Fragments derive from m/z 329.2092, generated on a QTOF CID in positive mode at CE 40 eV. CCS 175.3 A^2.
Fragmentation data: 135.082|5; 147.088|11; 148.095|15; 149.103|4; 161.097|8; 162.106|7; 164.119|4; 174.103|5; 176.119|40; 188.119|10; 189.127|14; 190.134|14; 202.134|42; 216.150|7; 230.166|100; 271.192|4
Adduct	[M+H]+
Formula	C17H24N6O
Fragments	230.166 C14H20N3+, 216.150 C13H18N3+, 202.134 C12H16N3+, 190.134 C11H16N3+, 188.119 C11H14N3+, 176.119 C10H14N3+, 174.103 C10H12N3+, 164.119 C9H14N3+
Rdbe	9
Smiles	C1CC1Cc1nc(C)cc(N2CCCC(n3cc(CO)nn3)C2)n1
